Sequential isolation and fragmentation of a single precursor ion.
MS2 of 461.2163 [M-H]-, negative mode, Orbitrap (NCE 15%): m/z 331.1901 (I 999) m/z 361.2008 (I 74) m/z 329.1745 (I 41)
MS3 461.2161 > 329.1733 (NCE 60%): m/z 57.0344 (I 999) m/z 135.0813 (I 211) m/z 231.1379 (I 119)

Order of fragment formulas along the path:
C25H33O8- -(C5H8O4)-> C20H25O4-
formula: C25H34O8
class: Steroids and steroid derivatives / Pregnane steroids
smiles: CC12CCC(=O)C=C1CCC1C2C(O)CC2(C)C1CCC2(O)C(=O)COC(=O)CCC(=O)O
name: hydrocortisone hemisuccinate
